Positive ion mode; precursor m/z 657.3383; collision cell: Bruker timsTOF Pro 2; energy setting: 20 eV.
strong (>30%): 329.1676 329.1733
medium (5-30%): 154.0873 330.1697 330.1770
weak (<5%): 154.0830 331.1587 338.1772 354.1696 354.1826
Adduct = [2M+H]+
Formula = C16H20N6O2
Smiles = Cn1nnnc1-c1cccc(NC(=O)CN2CCCCCC2=O)c1
